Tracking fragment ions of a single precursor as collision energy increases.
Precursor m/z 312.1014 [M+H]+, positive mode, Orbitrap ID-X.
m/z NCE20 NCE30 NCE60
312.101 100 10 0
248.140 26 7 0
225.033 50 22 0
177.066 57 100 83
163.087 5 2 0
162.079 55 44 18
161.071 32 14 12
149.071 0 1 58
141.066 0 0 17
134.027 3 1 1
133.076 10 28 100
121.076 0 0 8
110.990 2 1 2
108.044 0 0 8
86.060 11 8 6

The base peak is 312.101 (C13H18N3O4S+) when the collision energy is low and 133.076 (C8H9N2+) when it is high.
Peak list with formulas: 225.033 C9H9N2O3S+, 162.079 C9H10N2O+, 161.071 C9H9N2O+, 149.071 C8H9N2O+, 133.076 C8H9N2+, 86.060 C4H8NO+. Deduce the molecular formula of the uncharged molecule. C13H17N3O4S. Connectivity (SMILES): Cc1[nH]nc(-c2ccc(S(=O)(=O)N3CCOCC3)o2)c1C. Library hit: 4-{[5-(3,4-DIMETHYL-1H-PYRAZOL-5-YL)FURAN-2-YL]SULFONYL}MORPHOLINE.
